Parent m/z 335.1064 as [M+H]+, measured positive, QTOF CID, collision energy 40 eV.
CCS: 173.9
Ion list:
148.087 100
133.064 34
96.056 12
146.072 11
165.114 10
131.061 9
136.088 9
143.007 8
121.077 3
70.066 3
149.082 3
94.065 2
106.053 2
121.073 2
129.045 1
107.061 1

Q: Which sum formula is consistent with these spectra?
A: C16H16ClFN4O
Q: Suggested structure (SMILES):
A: Nc1ccc(C2CCCN2C(=O)Cc2c(F)cccc2Cl)nn1
